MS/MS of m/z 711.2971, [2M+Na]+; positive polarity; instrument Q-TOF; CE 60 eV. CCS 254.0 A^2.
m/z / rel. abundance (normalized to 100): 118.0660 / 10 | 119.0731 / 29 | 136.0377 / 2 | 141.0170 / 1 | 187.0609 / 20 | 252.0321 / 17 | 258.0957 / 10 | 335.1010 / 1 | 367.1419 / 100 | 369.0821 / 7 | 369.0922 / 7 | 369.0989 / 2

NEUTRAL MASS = 344.1536
FORMULA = C19H21FN2O3
SMILES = CCC(=O)NCC(=O)Nc1ccc(OCc2cccc(F)c2)cc1C
NAME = N-[({4-[(3-fluorophenyl)methoxy]-2-methylphenyl}carbamoyl)methyl]propanamide
